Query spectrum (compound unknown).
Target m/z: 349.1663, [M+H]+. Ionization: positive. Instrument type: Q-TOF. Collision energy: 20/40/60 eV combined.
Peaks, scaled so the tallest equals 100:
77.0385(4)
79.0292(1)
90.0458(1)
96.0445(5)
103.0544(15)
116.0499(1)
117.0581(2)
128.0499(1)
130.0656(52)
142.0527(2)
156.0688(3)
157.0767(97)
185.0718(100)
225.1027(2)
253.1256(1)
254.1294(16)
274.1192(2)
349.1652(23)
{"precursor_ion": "C20H21N4O2+", "fragments": "254.1294 C15H16N3O+, 185.0718 C11H9N2O+, 157.0767 C10H9N2+, 130.0656 C9H8N+, 103.0544 C8H7+", "diagnostic_ions": "77.0385 = phenyl", "formula": "C20H20N4O2", "name": "2-(4-{[3-(pyridin-3-yloxy)pyrrolidin-1-yl]methyl}phenoxy)pyrazine", "smiles": "c1cncc(OC2CCN(Cc3ccc(Oc4cnccn4)cc3)C2)c1"}
